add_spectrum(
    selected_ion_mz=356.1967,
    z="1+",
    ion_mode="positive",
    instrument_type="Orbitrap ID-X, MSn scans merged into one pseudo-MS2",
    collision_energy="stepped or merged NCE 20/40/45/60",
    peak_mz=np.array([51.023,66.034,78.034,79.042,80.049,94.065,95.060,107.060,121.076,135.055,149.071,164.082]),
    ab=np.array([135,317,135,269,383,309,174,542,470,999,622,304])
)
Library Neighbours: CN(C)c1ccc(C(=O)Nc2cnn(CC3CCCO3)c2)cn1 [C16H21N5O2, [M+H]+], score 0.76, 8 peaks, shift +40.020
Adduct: [M+H]+
Formula: C20H25N3O3
Smiles: COCC1(CNC(=O)c2cnccc2N(C)C)OCCc2ccccc21
